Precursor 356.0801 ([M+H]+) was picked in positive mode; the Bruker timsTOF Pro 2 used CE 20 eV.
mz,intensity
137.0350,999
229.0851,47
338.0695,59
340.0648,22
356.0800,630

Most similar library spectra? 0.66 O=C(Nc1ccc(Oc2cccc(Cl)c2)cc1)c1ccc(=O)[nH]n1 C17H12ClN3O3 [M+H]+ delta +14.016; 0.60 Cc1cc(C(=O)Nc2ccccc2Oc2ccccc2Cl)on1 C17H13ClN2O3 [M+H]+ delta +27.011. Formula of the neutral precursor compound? C18H14ClN3O3. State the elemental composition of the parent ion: C18H15ClN3O3+. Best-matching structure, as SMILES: Cn1nc(C(=O)Nc2ccc(Oc3ccccc3Cl)cc2)ccc1=O.
